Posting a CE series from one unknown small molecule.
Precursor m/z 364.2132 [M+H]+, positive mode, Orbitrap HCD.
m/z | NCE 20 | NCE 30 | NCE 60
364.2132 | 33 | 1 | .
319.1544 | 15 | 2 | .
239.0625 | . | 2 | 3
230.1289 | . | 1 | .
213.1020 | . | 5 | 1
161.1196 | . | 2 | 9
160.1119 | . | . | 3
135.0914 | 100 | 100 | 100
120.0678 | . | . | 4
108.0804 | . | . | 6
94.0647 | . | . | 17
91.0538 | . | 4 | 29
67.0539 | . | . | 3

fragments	319.1544 C19H19N4O+, 135.0914 C8H11N2+, 94.0647 C6H8N+, 91.0538 C7H7+
formula	C21H25N5O
smiles	CCc1c(C(=O)NC2CCCc3nn(C)cc32)cnn1Cc1ccccc1
